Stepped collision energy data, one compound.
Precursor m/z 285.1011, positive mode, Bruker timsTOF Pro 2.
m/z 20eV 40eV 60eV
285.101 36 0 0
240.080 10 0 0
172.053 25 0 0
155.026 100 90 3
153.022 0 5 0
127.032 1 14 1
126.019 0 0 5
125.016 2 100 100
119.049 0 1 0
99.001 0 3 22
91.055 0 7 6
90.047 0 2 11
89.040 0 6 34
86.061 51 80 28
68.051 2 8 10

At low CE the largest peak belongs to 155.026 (C8H8ClO+); by high CE, 125.016 (C7H6Cl+) is largest.
{"adduct": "[M+H]+", "fragments": "172.053 C8H11ClNO+; 155.026 C8H8ClO+; 127.032 C7H8Cl+; 125.016 C7H6Cl+; 99.001 C5H4Cl+; 89.040 C7H5+; 86.061 C4H8NO+", "formula": "C13H17ClN2O3", "smiles": "COc1ccc(Cl)cc1CNC(=O)C1CC(O)CN1"}
